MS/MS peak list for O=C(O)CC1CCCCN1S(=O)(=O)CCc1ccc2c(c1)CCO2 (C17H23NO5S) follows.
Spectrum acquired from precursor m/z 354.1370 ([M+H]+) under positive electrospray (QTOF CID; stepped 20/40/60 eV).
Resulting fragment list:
strong (>30%): 121.064 [C8H9O+] 139.061 189.128
medium (5-30%): 94.041 [C6H6O+] 95.049 [C6H7O+] 114.057 [C5H8NO2+] 170.120 175.113 211.024 211.035 213.161
CCS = 185.4
